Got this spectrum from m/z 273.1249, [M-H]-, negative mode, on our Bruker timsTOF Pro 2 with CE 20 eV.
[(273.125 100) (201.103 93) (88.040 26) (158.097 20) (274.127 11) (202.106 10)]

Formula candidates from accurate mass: C15H18N2O3 (+1.6 ppm), C10H21F3N2OS (-1.8 ppm), C8H15FN8O2 (+7.2 ppm), C15H21ClF2 (+8.0 ppm); 18 CHNOPSFCl formulas within 10 ppm. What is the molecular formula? C15H18N2O3. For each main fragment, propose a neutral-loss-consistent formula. 201.103 C12H13N2O-; 158.097 C11H12N-; 88.040 C3H6NO2-. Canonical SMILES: Cn1cc(CCC(=O)NCCC(=O)O)c2ccccc21.
